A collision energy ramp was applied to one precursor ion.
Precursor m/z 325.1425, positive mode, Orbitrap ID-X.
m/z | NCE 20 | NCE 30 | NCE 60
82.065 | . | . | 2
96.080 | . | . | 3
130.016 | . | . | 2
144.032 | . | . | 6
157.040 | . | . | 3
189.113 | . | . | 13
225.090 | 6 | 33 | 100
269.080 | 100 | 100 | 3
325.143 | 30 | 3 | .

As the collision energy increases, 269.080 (C11H14ClN4O2+) gives way to 225.090 (C10H14ClN4+) as the dominant ion.
{"adduct": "[M+H]+", "fragments": "269.080 C11H14ClN4O2+; 225.090 C10H14ClN4+; 189.113 C10H13N4+", "formula": "C15H21ClN4O2", "smiles": "CC(C)(C)OC(=O)N1C2CCC1CN(c1ccnc(Cl)n1)C2"}
